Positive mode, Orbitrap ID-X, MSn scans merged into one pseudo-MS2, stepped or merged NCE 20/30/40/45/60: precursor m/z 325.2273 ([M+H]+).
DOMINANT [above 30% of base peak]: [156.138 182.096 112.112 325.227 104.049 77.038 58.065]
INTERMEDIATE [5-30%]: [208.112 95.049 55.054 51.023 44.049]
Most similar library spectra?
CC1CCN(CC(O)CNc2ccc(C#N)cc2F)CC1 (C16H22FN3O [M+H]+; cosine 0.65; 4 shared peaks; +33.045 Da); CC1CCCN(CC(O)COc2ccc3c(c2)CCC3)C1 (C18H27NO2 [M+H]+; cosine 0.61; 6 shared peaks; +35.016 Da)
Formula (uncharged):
C21H28N2O
Hallmark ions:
77.038 = phenyl
Candidate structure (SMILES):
OC(CN1CCCCCC1)CN(c1ccccc1)c1ccccc1
